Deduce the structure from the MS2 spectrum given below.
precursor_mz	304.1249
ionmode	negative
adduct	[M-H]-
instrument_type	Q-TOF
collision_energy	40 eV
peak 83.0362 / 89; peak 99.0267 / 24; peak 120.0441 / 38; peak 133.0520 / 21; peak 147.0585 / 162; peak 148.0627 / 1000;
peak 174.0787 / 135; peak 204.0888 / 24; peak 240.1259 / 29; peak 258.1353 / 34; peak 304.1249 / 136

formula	C14H19N5OS
smiles	Cc1cc(NC2CCOC3(CCSC3)C2)n2ncnc2n1
name	5-methyl-N-{6-oxa-2-thiaspiro[4.5]decan-9-yl}-[1,2,4]triazolo[1,5-a]pyrimidin-7-amine
